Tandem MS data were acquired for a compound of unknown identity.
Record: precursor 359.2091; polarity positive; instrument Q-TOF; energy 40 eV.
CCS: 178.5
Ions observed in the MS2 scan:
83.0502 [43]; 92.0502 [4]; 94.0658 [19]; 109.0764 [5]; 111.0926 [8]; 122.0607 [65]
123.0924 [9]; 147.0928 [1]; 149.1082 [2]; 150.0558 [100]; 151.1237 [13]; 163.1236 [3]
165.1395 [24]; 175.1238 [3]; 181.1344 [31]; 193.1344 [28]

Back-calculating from [M+H]+, 359.2091 - 1.0073 yields a neutral mass of 358.2018 Da.
43 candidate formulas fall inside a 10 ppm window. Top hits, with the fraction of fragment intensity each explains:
C16H27FN4O4 +0.5 ppm, 88%
C17H31N2O4P -0.9 ppm, 88%
C12H26N10OS +1.8 ppm, 88%
C19H26N4O3 +3.7 ppm, 88%
C16H30N4O3S -5.7 ppm, 88%
Fragment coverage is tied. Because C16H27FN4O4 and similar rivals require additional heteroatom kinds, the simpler C19H26N4O3 is chosen (+3.7 ppm; RDBE 9).
Taking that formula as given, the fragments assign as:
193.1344 C11H17N2O+, loss of C8H10N2O2
181.1344 C10H17N2O+, loss of C9H10N2O2
150.0558 C8H8NO2+, loss of C11H19N3O
122.0607 C7H8NO+, loss of C12H19N3O2
83.0502 C5H7O+, loss of C14H20N4O2
Fragment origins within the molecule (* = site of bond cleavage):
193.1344 *CC1CCOC1c1c(C)nn(C)c1C
181.1344 *C1CCOC1c1c(C)nn(C)c1C
150.0558 *C(=O)Cn1ccc(C)cc1=O
122.0607 *Cn1ccc(C)cc1=O
The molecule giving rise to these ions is Cc1ccn(CC(=O)NCC2CCOC2c2c(C)nn(C)c2C)c(=O)c1 (C19H26N4O3).
